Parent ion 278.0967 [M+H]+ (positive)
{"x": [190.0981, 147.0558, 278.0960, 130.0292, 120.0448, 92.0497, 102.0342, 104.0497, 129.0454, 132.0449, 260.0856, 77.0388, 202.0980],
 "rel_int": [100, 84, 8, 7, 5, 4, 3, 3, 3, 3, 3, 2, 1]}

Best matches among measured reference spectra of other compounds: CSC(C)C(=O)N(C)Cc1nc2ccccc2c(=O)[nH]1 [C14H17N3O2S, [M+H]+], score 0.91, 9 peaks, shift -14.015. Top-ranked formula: C13H15N3O2S. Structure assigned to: N-methyl-2-(methylsulfanyl)-N-[(4-oxo-3,4-dihydroquinazolin-2-yl)methyl]acetamide. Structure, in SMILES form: CSCC(=O)N(C)Cc1nc2ccccc2c(=O)[nH]1. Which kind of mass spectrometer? Bruker timsTOF Pro 2. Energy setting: stepped 20/40/60 eV. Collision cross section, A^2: 160.4.
